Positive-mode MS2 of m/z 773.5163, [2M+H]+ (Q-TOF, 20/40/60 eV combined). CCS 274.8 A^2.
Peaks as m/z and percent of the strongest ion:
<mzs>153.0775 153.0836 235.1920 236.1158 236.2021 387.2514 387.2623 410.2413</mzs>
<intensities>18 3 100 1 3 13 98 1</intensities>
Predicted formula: C19H30N8O. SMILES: CC(NC(=O)N1CCCC(c2n[nH]c(C3CCCCC3)n2)C1)c1nncn1C.
